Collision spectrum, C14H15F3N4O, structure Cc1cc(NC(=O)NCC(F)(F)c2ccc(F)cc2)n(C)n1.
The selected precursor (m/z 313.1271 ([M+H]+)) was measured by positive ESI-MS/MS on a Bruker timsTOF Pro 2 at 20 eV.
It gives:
112.0875	17
138.0668	100
273.1156	4
293.1216	38
313.1278	41
